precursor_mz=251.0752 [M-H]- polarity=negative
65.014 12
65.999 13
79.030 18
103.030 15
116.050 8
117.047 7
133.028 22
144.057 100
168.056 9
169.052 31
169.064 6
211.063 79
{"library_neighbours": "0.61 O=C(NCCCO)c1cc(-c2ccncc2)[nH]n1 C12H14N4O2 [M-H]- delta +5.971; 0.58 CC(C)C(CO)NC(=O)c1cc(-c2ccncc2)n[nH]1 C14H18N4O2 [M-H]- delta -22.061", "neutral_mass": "252.0823", "formula": "C11H10F2N4O", "fragments": "211.063 C11H7N4O-; 169.052 C9H5N4-; 144.057 C8H6N3-; 133.028 C6H3N3O-; 79.030 C4H3N2-", "smiles": "O=C(NCC(F)F)c1cc(-c2ccncc2)[nH]n1", "instrument": "Bruker timsTOF Pro 2", "collision_energy": "40 eV", "ccs": "153.4"}
